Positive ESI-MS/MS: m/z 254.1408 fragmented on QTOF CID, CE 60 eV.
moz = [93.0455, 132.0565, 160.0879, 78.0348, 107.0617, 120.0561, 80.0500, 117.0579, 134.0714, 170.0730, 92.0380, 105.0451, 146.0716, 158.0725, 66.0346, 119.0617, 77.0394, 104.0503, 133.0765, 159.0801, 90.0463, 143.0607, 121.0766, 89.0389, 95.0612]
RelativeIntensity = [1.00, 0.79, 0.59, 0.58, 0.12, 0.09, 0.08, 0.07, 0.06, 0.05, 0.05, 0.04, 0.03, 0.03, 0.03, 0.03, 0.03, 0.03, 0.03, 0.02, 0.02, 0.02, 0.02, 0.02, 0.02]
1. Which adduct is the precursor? [M+H]+
2. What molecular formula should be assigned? C14H15N5
3. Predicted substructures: aniline nitrogen; pyridine
4. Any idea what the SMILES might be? n12ccccc1nnc2CCCNc1ccccn1
5. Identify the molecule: N-(3-{[1,2,4]triazolo[4,3-a]pyridin-3-yl}propyl)pyridin-2-amine
